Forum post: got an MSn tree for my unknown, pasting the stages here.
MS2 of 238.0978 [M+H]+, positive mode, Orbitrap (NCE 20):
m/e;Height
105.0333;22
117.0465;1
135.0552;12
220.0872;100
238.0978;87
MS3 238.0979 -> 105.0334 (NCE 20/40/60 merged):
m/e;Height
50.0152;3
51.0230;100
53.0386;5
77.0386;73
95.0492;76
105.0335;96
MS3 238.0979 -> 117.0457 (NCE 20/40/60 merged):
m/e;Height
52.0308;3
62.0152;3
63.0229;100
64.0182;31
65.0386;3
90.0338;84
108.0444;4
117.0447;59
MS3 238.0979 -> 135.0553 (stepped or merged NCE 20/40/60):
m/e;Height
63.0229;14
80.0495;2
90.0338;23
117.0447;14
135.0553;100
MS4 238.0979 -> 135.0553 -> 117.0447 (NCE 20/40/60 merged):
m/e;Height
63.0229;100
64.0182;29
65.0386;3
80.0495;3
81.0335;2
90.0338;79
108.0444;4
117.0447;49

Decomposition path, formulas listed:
C14H12N3O+ -(C7H7N3)-> C7H5O+
C14H12N3O+ -(C7H7NO)-> C7H5N2+
FORMULA	C14H11N3O
SMILES	O=C(Nc1cc2cc[nH]c2cn1)c1ccccc1
NAME	OAC1
